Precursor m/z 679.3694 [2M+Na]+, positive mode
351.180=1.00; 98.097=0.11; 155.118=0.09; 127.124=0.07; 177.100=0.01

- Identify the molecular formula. C18H24N4O2
- Elemental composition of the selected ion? C36H48N8NaO4+
- Putative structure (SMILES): Cc1ccccc1Cc1nnc(CN2CCCCC2(C)C(N)=O)o1
- Which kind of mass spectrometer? Bruker timsTOF Pro 2
- Which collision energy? 60 eV
- CCS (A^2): 254.4
